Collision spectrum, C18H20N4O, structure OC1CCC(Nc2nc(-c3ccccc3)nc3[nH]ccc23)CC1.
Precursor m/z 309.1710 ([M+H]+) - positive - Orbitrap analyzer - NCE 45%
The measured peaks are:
INTENSE: 211.098 [C12H11N4+] | MODERATE: 81.070 [C6H9+], 194.072 [C12H8N3+], 108.056, 309.172 [C18H21N4O+] | FAINT: 79.054 [C6H7+]
